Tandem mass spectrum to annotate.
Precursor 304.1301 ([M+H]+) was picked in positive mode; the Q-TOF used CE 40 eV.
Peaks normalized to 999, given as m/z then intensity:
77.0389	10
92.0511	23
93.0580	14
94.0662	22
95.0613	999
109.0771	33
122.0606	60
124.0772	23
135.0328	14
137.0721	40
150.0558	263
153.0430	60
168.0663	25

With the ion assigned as [M+H]+, the free molecule has mass 304.1301 - 1.0073 = 303.1228.
Considering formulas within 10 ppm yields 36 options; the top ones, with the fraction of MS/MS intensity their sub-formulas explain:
C12H18FN3O5 -0.7 ppm, 100%
C15H17N3O4 +3.0 ppm, 100%
C10H18ClN7O2 +5.8 ppm, 100%
Rather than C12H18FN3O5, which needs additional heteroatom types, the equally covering C15H17N3O4 is selected (+3.0 ppm, RDBE 9).
Assigned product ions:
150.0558 C8H8NO2+, loss of C7H10N2O2
137.0721 C7H9N2O+, loss of C8H9NO3
122.0606 C7H8NO+, loss of C8H10N2O3
109.0771 C6H9N2+, loss of C9H9NO4
95.0613 C5H7N2+, loss of C10H11NO4
Parts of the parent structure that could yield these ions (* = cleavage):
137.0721 *C(=O)CCc1cnn(C)c1
122.0606 *Nc1ccc(*)cc1OC
109.0771 *CCc1cnn(C)c1
95.0613 *Cc1cnn(C)c1
Record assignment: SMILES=n1(C)cc(CCC(=O)Nc2ccc(C(=O)O)cc2OC)cn1; formula=C15H17N3O4
